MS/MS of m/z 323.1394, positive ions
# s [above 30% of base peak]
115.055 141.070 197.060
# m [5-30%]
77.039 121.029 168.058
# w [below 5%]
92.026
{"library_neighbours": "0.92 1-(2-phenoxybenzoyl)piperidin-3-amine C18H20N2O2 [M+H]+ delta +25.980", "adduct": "[M+H]+", "formula": "C19H18N2O3", "fragments": "197.060 C13H9O2+, 168.058 C12H8O+, 141.070 C11H9+, 121.029 C7H5O2+, 77.039 C6H5+", "diagnostic_ions": "77.039 = phenyl", "smiles": "C(=O)(c1ccccc1Oc1ccccc1)N1CCC(O)(CC#N)C1", "instrument": "Bruker timsTOF Pro 2", "collision_energy": "60 eV", "ccs": "177.3"}
